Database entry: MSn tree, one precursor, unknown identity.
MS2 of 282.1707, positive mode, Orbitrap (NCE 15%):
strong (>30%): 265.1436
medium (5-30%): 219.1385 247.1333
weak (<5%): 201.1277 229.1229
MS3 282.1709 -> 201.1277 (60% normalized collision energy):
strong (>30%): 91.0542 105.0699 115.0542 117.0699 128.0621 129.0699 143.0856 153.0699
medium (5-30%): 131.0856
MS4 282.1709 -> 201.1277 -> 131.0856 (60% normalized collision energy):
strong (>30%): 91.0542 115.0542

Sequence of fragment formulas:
C15H24NO4+ -(CH7NO3)-> C14H17O+ -(C4H6O)-> C10H11+
{"adduct": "[M+NH4]+", "formula": "C15H20O4", "np_class": "Terpenoids > Sesquiterpenoids", "smiles": "C=C1C(=O)OCC1CC=C(C)CC1CC(C)C(=O)O1", "name": "(4R)-3-methylidene-4-[(E)-3-methyl-4-(4-methyl-5-oxooxolan-2-yl)but-2-enyl]oxolan-2-one", "main_family": "Asteraceae"}
